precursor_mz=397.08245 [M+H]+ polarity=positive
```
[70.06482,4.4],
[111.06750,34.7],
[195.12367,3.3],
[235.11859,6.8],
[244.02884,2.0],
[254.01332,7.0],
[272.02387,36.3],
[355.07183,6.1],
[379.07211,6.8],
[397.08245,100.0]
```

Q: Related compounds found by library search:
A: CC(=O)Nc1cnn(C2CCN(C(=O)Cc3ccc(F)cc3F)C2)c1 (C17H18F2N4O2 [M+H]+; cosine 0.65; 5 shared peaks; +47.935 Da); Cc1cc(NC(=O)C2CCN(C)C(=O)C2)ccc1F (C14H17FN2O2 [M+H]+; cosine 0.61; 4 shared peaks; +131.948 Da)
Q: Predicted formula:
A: C17H18Cl2N4O3
Q: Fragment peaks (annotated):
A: 379.07211 C17H17Cl2N4O2+; 355.07183 C15H17Cl2N4O2+; 272.02387 C12H12Cl2NO2+; 254.01332 C12H10Cl2NO+; 235.11859 C11H15N4O2+
Q: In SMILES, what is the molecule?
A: CC(=O)Nc1cnn(C2CCN(C(=O)COc3ccc(Cl)cc3Cl)C2)c1
Q: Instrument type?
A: Orbitrap ID-X
Q: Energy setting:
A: 20% (normalized)
